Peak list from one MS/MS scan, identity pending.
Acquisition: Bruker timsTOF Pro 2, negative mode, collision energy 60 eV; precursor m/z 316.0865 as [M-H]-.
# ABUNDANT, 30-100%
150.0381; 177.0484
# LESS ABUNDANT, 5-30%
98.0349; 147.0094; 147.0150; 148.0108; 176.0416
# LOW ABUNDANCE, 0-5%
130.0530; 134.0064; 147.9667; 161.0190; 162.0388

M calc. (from [M-H]-): 316.0865 + 1.0073 = 317.0938 Da
Accurate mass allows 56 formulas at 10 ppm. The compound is C14H15N5O2S (-2.7 ppm, 10 rings plus double bonds).
Here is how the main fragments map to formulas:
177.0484 C9H9N2S-, loss of C5H5N3O2
176.0416 C9H8N2S-, loss of C5H6N3O2
162.0388 C9H8NS-, loss of C5H6N4O2
150.0381 C8H8NS-, loss of C6H6N4O2
148.0108 C7H4N2S-, loss of C7H10N3O2
147.0150 C8H5NS-, loss of C6H9N4O2
98.0349 C3H4N3O-, loss of C11H10N2OS
Here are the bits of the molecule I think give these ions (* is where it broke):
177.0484 *Nc1nc2ccc(CC)cc2s1
176.0416 *Nc1nc2ccc(CC)cc2s1
162.0388 *c1nc2ccc(CC)cc2s1
150.0381 *Cc1ccc2nc(*)sc2c1
Formula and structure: C14H15N5O2S; CCc1ccc2nc(NC(=O)Cn3ncn(C)c3=O)sc2c1
